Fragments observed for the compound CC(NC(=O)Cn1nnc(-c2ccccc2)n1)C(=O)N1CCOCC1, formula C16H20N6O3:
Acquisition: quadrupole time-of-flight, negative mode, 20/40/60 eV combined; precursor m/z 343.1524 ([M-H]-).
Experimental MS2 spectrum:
low abundance (up to 5%): [86.0241 [C3H4NO2-], 114.0211, 155.0823 [C7H11N2O2-]]
less abundant (5 to 30%): [117.0460 [C7H5N2-], 145.0516 [C7H5N4-], 104.0501 [C7H6N-], 89.0396]
abundant (over 30%): [159.0675 [C8H7N4-], 102.0349, 343.1527 [C16H19N6O3-], 183.0773 [C8H11N2O3-]]
Ion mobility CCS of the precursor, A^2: 183.4
